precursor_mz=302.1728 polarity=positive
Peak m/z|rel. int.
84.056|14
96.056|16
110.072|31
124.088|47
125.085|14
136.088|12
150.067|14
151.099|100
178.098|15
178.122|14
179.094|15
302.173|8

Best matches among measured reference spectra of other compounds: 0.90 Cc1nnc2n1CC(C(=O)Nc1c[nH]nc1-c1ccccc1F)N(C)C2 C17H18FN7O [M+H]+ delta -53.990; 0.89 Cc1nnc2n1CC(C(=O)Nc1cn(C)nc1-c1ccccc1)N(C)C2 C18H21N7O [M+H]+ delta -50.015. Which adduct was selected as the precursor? [M+H]+. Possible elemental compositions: C14H19N7O (+1.4 ppm), C10H24FN3O6 (+2.0 ppm), C13H23F4NO2 (-3.2 ppm), C12H24N5O2P (-4.1 ppm), C8H24ClN7O3 (+8.7 ppm); 20 CHNOPSFCl formulas within 10 ppm. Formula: C14H19N7O. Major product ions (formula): 151.099 C7H11N4+; 124.088 C6H10N3+; 110.072 C5H8N3+. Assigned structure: CCc1ncc(NC(=O)C2Cn3c(C)nnc3CN2C)cn1. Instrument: Bruker timsTOF Pro 2. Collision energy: 40 eV. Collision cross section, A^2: 178.9.
